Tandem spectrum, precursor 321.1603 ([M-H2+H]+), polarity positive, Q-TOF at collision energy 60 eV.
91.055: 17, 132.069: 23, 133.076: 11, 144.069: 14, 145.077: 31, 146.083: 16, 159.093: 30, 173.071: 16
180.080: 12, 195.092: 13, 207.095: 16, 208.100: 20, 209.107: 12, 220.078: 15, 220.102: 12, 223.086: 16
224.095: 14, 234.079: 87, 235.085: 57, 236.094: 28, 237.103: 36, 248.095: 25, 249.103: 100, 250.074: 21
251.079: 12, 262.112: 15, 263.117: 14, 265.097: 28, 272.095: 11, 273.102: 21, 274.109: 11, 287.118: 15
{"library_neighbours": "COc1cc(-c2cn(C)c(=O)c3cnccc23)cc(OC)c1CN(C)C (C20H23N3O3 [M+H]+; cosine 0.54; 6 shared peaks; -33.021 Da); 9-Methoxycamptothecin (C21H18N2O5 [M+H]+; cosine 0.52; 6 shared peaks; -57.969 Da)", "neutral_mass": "322.1681", "candidate_formulas": "C12H24ClFN6O (+0.8 ppm), C20H22N2O2 (+1.7 ppm), C15H23ClN6 (+4.3 ppm), C14H24F2N2O4 (-5.4 ppm), C18H21F3N2 (+9.3 ppm); 27 CHNOPSFCl formulas within 10 ppm", "formula": "C20H22N2O2", "smiles": "CN1C(=O)Cc2cc(NCc3cccc4c3OC(C)(C)C4)ccc21"}
